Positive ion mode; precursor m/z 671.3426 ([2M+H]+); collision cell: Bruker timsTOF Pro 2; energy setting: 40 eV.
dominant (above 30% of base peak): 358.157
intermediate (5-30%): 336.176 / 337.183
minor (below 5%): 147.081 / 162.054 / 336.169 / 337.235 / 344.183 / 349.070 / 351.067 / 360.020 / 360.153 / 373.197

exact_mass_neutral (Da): 335.1667. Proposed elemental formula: C17H25N3O2S. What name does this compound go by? N-{3-[(3-cyanocyclohexyl)amino]-2-methylphenyl}propane-1-sulfonamide. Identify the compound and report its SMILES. CCCS(=O)(=O)Nc1cccc(NC2CCCC(C#N)C2)c1C.
